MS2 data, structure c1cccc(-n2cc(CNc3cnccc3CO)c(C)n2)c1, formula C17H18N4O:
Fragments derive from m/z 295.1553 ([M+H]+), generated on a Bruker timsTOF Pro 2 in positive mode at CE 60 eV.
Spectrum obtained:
≤ 5 % | 115.0549,129.0577
5–30 % | 102.0473,104.0501,107.0610,118.0657,119.0609,127.0554,128.0501,128.0625,143.0729,144.0820,155.0609,156.0682,169.0769,170.0835
> 30 % | 77.0396,103.0549,130.0657,171.0922
CCS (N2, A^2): 179.1
